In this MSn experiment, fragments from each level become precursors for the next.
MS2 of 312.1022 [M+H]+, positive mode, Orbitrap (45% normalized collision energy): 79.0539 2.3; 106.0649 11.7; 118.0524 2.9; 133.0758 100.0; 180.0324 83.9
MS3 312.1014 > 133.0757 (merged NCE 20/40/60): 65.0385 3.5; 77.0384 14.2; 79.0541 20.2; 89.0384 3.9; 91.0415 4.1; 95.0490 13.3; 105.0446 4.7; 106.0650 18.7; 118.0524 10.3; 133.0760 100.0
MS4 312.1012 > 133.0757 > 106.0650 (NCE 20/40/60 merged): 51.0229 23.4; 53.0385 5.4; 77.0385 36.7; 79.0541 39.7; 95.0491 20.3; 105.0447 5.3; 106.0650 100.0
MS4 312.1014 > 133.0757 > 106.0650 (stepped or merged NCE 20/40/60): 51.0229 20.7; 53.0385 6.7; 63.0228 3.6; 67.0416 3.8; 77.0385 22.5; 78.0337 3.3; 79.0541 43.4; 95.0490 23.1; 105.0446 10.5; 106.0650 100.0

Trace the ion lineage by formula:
C16H15ClN5+ -(C8H6ClN3)-> C8H9N2+ -(CHN)-> C7H8N+
C16H15ClN5+ -(C8H6ClN3)-> C8H9N2+ -(CHN)-> C7H8N+
{"formula": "C16H14ClN5", "smiles": "n1cnc2ccc(Cl)cc2c1N1C2CCC1c1cn[nH]c1C2"}
